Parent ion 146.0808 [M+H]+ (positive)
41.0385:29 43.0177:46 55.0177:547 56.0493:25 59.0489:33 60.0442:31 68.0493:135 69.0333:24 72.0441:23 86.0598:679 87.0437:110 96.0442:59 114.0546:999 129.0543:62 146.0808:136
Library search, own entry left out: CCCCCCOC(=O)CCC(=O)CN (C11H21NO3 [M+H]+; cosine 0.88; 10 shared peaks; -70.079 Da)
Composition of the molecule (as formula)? C6H11NO3
Which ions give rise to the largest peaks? 129.0543 C6H9O3+, 114.0546 C5H8NO2+, 96.0442 C5H6NO+, 87.0437 C4H7O2+, 86.0598 C4H8NO+, 68.0493 C4H6N+, 55.0177 C3H3O+, 43.0177 C2H3O+
How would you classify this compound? Carboxylic acids and derivatives / Amino acids, peptides, and analogues
Annotated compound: Methyl aminolevulinate
Connectivity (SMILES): COC(=O)CCC(=O)CN
Instrument: Orbitrap ID-X, MSn scans merged into one pseudo-MS2
CE: merged NCE 15/20/40/60
